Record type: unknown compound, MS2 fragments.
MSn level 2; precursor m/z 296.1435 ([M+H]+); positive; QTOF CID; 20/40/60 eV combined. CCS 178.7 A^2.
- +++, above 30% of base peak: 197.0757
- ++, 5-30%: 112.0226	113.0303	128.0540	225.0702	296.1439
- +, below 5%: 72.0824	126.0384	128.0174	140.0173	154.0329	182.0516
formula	C14H21N3O2S
smiles	O=C(NC(C)C(=O)N1CCCC1)c1cnc(C(C)C)s1
